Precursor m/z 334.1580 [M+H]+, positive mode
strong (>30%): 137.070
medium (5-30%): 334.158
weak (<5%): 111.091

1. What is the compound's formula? C17H23N3O2S
2. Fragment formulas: 137.070 C7H9N2O+, 111.091 C6H11N2+
3. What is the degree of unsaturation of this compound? 8
4. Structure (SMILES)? Cc1nn(C)c(C)c1C(=O)NCC1(c2ccsc2)CCOCC1
5. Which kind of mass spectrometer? Orbitrap ID-X
6. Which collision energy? 20% (normalized)
